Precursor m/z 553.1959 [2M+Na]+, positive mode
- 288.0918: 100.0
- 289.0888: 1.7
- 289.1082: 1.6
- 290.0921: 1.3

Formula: C13H13F2N3O
Instrument: Bruker timsTOF Pro 2
Collision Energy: stepped 20/40/60 eV
Ccs: 230.5
